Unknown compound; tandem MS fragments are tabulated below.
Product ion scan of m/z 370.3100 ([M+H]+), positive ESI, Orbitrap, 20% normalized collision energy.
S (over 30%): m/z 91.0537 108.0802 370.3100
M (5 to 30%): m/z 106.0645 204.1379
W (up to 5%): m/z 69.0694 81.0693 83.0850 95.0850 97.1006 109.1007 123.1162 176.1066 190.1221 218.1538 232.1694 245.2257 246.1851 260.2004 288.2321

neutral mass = 369.3032
precursor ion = C25H40NO+
fragments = 108.0802 C7H10N+; 106.0645 C7H8N+; 91.0537 C7H7+
diagnostic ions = 91.0537 = benzyl/tropylium
formula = C25H39NO
rdbe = 7
class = Lipids and lipid-like molecules > Fatty Acyls
np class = Fatty acids > Fatty amides
groups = amide; benzene ring; long alkyl chain
smiles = CCCCCC=CCC=CCCCCCCCC(=O)NCc1ccccc1
name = N-Benzyl Linoleamide
reported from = Lepidium meyenii, Heliopsis helianthoides
